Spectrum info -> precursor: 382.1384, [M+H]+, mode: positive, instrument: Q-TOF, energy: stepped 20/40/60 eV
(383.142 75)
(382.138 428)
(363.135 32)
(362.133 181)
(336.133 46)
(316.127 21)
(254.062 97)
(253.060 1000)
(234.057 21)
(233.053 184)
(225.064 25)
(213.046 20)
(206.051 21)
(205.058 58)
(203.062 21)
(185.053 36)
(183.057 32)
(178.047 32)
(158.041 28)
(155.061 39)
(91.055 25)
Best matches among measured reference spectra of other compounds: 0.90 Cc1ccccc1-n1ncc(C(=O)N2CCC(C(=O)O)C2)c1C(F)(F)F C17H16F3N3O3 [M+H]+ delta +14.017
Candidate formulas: C18H18F3N3O3 (+2.9 ppm), C10H23ClF3N7OS (-3.7 ppm), C17H20FN3O6 (-6.5 ppm), C13H16F5N7O (-6.6 ppm); 115 CHNOPSFCl formulas within 10 ppm
Molecular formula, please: C18H18F3N3O3
Note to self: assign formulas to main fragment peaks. 362.133 C18H18F2N3O3+; 336.133 C17H17F3N3O+
SMILES: C(=O)(c1cnn(-c2ccccc2C)c1C(F)(F)F)N1CCC(C)(C(=O)O)C1
